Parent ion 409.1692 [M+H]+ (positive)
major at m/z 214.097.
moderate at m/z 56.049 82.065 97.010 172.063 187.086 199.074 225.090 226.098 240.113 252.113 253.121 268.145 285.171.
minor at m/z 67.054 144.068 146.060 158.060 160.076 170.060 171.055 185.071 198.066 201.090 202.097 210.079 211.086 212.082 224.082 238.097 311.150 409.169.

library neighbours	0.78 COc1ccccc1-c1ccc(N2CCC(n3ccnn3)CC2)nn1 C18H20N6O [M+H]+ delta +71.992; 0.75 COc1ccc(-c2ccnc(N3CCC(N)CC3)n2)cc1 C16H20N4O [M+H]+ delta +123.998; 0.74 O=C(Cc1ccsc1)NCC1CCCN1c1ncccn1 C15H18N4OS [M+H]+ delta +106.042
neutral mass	408.1620
candidate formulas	C22H24N4O2S (-0.2 ppm), C20H31Cl2FO3 (-3.7 ppm), C12H25FN10OS2 (-4.7 ppm); 73 CHNOPSFCl formulas within 5 ppm
formula	C22H24N4O2S
fragments	268.145 C16H18N3O+, 240.113 C14H14N3O+, 214.097 C12H12N3O+, 187.086 C11H11N2O+, 97.010 C5H5S+
smiles	COc1ccccc1-c1ccc(N2CCC(NC(=O)Cc3ccsc3)CC2)nn1
instrument	Orbitrap ID-X
collision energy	NCE 60
